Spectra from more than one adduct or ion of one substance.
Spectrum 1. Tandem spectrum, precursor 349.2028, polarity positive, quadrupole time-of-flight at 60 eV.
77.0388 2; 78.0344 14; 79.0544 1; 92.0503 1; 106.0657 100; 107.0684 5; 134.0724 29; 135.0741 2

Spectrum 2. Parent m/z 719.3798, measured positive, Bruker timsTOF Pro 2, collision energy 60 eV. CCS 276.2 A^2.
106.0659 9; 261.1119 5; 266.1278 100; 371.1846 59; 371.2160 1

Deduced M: 348.1955 from 349.2028 as [M+H]+; 348.1953 from 719.3798 as [2M+Na]+.
From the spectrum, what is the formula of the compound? C21H24N4O. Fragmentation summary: from the [2M+Na]+ precursor, 371.1846 C21H24N4NaO+; 261.1119 C14H14N4Na+; 106.0659 C7H8N+. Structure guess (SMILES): O=C(CCC1CCC1)Nc1nc2ccccc2n1CCc1ccccn1.
